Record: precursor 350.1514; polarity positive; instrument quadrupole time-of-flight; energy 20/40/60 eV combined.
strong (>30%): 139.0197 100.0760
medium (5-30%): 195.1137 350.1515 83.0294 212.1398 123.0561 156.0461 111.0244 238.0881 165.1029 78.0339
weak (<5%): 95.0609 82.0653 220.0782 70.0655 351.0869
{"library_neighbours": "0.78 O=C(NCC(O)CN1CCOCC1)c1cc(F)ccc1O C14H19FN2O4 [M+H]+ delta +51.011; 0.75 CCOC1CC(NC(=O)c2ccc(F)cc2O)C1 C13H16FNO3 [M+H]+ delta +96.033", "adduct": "[M+H]+", "neutral_mass": "349.1438", "formula": "C17H20FN3O4", "smiles": "CC(C)c1noc(C2(NC(=O)c3cccc(F)c3O)CCOCC2)n1", "name": "3-fluoro-2-hydroxy-N-{4-[3-(propan-2-yl)-1,2,4-oxadiazol-5-yl]oxan-4-yl}benzamide"}
